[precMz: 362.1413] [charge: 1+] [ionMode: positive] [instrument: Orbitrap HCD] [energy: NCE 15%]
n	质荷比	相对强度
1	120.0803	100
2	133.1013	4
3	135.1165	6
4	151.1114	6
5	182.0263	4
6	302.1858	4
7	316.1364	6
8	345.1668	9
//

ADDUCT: [M+H]+
FORMULA: C19H23NO4S
SMILES: Cc1c(C)cc(C)c(C)c1S(=O)(=O)NC(Cc1ccccc1)C(=O)O
NAME: ((2,3,5,6-tetramethylphenyl)sulfonyl)phenylalanine
